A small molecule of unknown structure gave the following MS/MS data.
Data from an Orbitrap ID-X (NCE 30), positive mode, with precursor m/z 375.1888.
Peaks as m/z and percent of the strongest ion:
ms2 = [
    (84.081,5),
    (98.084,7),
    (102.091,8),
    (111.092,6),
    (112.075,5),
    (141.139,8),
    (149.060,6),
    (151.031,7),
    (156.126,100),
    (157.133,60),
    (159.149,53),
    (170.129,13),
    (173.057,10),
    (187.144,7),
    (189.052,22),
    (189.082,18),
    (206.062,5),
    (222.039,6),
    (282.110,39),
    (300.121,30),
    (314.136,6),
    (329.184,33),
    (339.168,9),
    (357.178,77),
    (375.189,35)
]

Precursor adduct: [M+H]+. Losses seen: H2O (water) to 357.178. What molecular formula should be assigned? C18H25F3N2O3. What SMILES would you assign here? CC(O)CN1CCN(C(=O)C(C)(O)c2ccccc2C(F)(F)F)CC1C.
